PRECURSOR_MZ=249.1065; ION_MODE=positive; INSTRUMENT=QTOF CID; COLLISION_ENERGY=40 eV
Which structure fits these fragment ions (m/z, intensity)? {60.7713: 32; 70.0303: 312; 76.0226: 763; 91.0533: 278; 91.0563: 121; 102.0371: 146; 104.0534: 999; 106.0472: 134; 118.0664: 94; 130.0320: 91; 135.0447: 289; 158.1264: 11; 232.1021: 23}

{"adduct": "[M+H-CH3OH]+", "formula": "C14H20N2O2S", "smiles": "COCc1ccc(CNC(=O)N2CCSCC2)cc1"}
